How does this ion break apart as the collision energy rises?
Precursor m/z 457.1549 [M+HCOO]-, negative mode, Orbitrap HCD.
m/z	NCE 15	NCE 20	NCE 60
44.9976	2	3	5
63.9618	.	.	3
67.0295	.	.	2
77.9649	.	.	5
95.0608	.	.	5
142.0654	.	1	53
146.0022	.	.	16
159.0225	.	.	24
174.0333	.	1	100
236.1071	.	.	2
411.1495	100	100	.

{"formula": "C21H24N4O3S", "name": "1-[(1-ETHYL-1H-IMIDAZOL-4-YL)SULFONYL]-N-(NAPHTHALEN-1-YL)PIPERIDINE-4-CARBOXAMIDE", "smiles": "CCn1cnc(S(=O)(=O)N2CCC(C(=O)Nc3cccc4ccccc34)CC2)c1"}
